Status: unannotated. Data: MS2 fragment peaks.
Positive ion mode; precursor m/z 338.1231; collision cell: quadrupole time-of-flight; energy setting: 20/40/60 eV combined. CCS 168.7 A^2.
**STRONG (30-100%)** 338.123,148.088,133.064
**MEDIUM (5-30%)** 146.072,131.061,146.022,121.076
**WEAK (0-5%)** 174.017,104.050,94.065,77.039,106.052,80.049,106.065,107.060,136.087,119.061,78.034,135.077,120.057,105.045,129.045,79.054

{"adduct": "[M+H]+", "neutral_mass": "337.1150", "formula": "C15H14F3N5O", "groups": "amide; aniline nitrogen; pyridine; pyrrolidine; trifluoromethyl", "smiles": "Nc1ccc(C2CCCN2C(=O)c2ccncc2C(F)(F)F)nn1"}
